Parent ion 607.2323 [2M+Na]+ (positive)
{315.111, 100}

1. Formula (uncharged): C18H16N2O2
2. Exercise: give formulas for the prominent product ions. 315.111 C18H16N2NaO2+
3. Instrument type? Bruker timsTOF Pro 2
4. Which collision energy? 20 eV
5. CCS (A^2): 243.6
